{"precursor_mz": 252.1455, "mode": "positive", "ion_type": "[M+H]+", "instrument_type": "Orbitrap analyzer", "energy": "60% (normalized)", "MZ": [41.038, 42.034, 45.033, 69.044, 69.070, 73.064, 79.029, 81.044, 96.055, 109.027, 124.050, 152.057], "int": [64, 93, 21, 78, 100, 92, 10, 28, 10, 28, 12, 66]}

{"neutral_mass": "251.1382", "candidate_formulas": "C11H17N5O2 (0.0 ppm), C11H25NOS2 (+1.9 ppm), C6H18ClN9 (+3.4 ppm), C8H18FN5O3 (-4.6 ppm)", "formula": "C11H17N5O2", "groups": "methoxy, pyrimidine", "smiles": "C(Cn1cnc2c(nnn2C)c1=O)C(C)(C)OC"}
